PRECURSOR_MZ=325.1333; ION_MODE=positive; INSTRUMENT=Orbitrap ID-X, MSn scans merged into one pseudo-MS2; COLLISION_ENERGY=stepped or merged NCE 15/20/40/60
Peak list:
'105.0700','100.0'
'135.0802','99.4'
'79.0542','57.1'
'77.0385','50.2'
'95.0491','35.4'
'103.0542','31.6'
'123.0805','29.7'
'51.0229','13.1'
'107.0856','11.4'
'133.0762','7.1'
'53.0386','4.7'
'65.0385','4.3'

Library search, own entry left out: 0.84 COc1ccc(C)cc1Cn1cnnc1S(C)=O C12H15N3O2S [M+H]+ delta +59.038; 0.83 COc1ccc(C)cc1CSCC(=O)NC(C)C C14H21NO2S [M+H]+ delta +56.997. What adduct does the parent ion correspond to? [M+H]+. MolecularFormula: C14H20N4O3S. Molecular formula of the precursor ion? C14H21N4O3S+. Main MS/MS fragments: 135.0802 C9H11O+; 105.0700 C8H9+; 79.0542 C6H7+. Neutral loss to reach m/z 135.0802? C5H10N4O2S. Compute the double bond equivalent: 7. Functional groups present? sulfone, methoxy, benzene ring. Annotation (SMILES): COc1ccc(C)cc1Cn1nnc(C(C)(C)S(C)(=O)=O)n1.
